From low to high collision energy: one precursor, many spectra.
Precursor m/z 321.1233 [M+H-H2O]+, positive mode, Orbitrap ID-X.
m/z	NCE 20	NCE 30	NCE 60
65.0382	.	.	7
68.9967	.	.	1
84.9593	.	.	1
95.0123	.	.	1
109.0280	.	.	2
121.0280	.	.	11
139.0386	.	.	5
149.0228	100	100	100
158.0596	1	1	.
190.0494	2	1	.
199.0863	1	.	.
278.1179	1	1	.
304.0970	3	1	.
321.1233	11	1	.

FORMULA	C19H18N2O4
SMILES	Cn1ccc2cc(C(O)CNC(=O)c3ccc4c(c3)OCO4)ccc21
